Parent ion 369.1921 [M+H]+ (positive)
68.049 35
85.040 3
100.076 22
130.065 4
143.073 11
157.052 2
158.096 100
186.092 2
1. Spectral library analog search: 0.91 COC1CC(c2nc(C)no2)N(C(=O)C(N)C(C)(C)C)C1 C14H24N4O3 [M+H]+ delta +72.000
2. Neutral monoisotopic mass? 368.1848
3. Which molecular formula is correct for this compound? C20H24N4O3
4. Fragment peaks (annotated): 158.096 C11H12N+, 143.073 C10H9N+, 130.065 C9H8N+, 100.076 C5H10NO+, 68.049 C4H6N+
5. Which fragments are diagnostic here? 130.065 = indolylmethyl (quinolinium)
6. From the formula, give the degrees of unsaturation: 11
7. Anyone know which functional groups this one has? amide; methoxy; benzene ring; indole; pyrrolidine
8. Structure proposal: CCc1cccc2c(CC(=O)N3CC(OC)CC3c3nnc(C)o3)c[nH]c12
9. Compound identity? 2-(7-ethyl-1H-indol-3-yl)-1-[(2R,4S)-4-methoxy-2-(5-methyl-1,3,4-oxadiazol-2-yl)pyrrolidin-1-yl]ethan-1-one
10. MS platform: Orbitrap ID-X
11. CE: NCE 60%
